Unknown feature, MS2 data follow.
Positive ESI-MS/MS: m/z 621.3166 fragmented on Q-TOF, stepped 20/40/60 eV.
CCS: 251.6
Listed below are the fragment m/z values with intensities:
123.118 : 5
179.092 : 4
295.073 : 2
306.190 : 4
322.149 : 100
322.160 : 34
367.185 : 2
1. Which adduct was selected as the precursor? [2M+Na]+
2. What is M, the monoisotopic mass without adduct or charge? 299.1634
3. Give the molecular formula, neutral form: C17H21N3O2
4. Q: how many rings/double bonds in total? 9
5. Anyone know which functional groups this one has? alcohol, urea, benzene ring, pyridine
6. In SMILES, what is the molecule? Cc1ccc(NC(=O)NC(CO)Cc2ccccc2)c(C)n1
